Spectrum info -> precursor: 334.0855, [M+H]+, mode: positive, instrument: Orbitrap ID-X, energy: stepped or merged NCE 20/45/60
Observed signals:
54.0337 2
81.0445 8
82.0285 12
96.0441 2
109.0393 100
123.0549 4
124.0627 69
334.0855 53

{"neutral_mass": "333.0783", "precursor_ion": "C15H16N3O4S+", "fragments": "124.0627 C6H8N2O+, 123.0549 C6H7N2O+, 109.0393 C5H5N2O+, 81.0445 C4H5N2+", "formula": "C15H15N3O4S", "rdbe": "10", "groups": "lactam, methoxy, sulfonamide, benzene ring, pyridine", "smiles": "c12ccc(S(=O)(=O)Nc3ccc(OC)nc3)cc1CC(=O)N2C"}
